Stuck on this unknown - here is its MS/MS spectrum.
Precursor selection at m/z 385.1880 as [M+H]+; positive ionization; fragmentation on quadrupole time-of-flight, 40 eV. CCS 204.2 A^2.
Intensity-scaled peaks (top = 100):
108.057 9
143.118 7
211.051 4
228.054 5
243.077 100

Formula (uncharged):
C20H24N4O4
Give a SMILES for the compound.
COc1ccc(Oc2ccc(NC(=O)N3CCN4CCOCC4C3)cn2)cc1
